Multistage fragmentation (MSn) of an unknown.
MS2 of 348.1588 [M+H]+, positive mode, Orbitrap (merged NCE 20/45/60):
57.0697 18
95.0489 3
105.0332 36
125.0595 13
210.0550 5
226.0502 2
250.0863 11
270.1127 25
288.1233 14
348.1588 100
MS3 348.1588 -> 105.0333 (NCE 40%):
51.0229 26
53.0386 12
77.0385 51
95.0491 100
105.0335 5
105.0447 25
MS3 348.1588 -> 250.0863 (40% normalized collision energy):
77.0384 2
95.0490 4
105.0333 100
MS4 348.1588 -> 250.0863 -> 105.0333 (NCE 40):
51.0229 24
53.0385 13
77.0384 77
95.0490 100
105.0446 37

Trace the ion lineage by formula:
C22H22NO3+ -(C15H17NO2)-> C7H5O+
C22H22NO3+ -(C6H10O)-> C16H12NO2+ -(C9H7NO)-> C7H5O+
FORMULA: C22H21NO3
SMILES: CCCCc1c(O)[nH]c(-c2ccccc2)c(C(=O)c2ccccc2)c1=O
